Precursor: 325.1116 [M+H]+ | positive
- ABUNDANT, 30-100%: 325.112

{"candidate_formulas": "C17H16N4OS (-0.5 ppm), C17H22ClO2P (-0.8 ppm), C12H20O10 (-4.1 ppm); 32 CHNOPSFCl formulas within 5 ppm", "formula": "C17H16N4OS", "rdbe": "12", "instrument": "Orbitrap ID-X", "collision_energy": "NCE 20"}
